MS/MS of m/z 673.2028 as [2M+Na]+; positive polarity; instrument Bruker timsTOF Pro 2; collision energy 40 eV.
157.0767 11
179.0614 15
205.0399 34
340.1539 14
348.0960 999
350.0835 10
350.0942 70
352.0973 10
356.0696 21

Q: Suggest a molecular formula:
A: C15H17F2N3OS
Q: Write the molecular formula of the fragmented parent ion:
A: C30H34F4N6NaO2S2+
Q: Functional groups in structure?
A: urea, benzene ring, thiazole, aryl fluoride
Q: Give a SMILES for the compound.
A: c1c(F)cc(F)cc1CNC(=O)NC(CC)c1nc(C)cs1
